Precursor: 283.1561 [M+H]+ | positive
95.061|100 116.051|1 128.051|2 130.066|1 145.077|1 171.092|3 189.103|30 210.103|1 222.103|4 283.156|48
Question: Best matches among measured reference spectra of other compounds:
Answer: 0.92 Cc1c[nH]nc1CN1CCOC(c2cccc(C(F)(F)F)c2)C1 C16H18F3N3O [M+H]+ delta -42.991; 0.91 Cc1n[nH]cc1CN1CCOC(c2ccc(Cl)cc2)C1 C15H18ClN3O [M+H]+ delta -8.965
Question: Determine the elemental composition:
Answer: C16H18N4O
Question: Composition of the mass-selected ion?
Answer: C16H19N4O+
Question: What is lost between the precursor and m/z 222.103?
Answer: C2H7NO
Question: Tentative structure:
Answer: N#Cc1cccc(C2CN(Cc3n[nH]cc3C)CCO2)c1
Question: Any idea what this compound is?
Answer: 3-{4-[(4-methyl-1H-pyrazol-3-yl)methyl]morpholin-2-yl}benzonitrile
Question: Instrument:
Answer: Bruker timsTOF Pro 2
Question: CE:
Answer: 20/40/60 eV combined
Question: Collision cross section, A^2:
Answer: 174.7
